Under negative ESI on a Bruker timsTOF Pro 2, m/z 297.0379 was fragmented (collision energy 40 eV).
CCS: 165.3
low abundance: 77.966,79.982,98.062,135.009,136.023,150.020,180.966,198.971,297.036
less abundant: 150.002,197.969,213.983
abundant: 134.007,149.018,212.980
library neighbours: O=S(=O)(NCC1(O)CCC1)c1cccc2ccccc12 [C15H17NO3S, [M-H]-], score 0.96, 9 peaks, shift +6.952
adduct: [M-H]-
neutral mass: 298.0446
candidate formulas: C20H10OS (-0.2 ppm), C14H9F3O4 (-0.4 ppm), C9H15FN2O4S2 (-1.8 ppm), C12H14N2O3S2 (+2.0 ppm), C12H14F4S2 (-7.1 ppm); 64 CHNOPSFCl formulas within 10 ppm
formula: C12H14N2O3S2
fragments: 212.980 C7H5N2O2S2-, 197.969 C7H4NO2S2-, 134.007 C7H4NS-, 77.966 NO2S-
smiles: O=S(=O)(NC1CCCC1O)c1cnc2ccsc2c1
